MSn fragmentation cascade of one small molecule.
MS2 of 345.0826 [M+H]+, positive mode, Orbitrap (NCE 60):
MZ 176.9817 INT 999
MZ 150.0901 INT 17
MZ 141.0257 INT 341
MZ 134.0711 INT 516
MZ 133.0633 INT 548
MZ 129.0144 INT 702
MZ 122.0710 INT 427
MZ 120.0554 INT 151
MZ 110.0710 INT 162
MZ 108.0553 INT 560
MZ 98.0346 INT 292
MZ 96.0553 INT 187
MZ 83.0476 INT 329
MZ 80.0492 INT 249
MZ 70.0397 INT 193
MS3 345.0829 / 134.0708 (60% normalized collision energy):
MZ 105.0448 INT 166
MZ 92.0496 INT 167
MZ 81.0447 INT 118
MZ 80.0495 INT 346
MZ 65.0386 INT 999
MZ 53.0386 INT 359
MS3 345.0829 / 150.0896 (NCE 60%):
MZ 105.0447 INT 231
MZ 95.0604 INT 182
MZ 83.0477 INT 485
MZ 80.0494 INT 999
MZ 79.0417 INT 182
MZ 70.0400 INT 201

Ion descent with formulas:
C13H15F2N4O3S+, minus C6H7F2NO3S gives C7H8N3+
C13H15F2N4O3S+, minus C6H5F2O3S gives C7H10N4+
Which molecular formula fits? C13H14F2N4O3S. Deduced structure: O=S(=O)(NCC1CCC(c2ncn[nH]2)O1)c1ccc(F)cc1F.
